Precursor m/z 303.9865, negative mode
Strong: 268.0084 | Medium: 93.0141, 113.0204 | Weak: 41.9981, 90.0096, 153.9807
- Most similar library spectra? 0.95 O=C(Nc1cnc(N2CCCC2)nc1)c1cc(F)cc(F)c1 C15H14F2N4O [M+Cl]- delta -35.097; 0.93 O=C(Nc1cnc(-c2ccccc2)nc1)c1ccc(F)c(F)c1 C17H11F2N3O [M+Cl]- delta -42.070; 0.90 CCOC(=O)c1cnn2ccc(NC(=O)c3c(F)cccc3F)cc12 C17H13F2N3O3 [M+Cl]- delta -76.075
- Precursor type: [M+Cl]-
- Molecular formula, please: C11H6ClF2N3O
- Fragment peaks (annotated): 268.0084 C11H5ClF2N3O-, 113.0204 C6H3F2-, 93.0141 C6H2F-
- SMILES: O=C(Nc1cnc(Cl)nc1)c1ccc(F)c(F)c1
- MS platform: Orbitrap ID-X
- CE: NCE 15/20/60 merged
